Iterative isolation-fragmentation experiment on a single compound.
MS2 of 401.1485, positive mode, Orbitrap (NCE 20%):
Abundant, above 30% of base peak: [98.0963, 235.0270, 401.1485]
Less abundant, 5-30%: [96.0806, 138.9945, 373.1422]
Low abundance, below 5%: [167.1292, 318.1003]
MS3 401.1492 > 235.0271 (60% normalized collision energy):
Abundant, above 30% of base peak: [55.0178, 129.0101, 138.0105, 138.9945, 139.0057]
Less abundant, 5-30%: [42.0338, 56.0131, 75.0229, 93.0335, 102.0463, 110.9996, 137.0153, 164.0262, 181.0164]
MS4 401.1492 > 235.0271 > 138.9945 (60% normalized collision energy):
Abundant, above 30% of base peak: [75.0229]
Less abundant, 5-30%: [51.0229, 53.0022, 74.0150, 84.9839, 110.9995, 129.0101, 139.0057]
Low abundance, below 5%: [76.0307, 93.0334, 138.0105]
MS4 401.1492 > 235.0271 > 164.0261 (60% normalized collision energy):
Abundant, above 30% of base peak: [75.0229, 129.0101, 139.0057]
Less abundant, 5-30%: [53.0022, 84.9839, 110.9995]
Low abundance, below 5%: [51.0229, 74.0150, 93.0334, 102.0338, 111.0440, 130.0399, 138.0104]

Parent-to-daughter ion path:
C19H22ClN6O2+ -(C8H14N4)-> C11H8ClN2O2+
- Determine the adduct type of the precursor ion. [M+H]+
- Elemental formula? C19H21ClN6O2
- Annotated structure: O=C(CCc1nnc(-c2ccc(Cl)cc2)o1)N1CCC(Cn2ccnn2)CC1
